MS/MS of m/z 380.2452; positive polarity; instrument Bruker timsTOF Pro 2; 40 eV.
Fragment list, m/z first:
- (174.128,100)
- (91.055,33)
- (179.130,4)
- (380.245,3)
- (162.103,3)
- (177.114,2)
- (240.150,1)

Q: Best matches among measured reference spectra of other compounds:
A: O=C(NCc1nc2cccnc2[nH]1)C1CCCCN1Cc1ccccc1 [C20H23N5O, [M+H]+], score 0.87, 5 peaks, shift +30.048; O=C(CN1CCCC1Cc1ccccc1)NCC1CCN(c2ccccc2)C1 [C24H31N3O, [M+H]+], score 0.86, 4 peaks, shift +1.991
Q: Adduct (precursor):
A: [M+H]+
Q: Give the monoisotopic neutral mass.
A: 379.2372
Q: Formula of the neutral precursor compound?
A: C22H29N5O
Q: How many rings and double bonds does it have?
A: 11
Q: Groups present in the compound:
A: amide; tertiary amine; benzene ring; piperidine
Q: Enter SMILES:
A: O=C(NCc1nnc(C2CC2)n1C1CC1)C1CCCCN1Cc1ccccc1
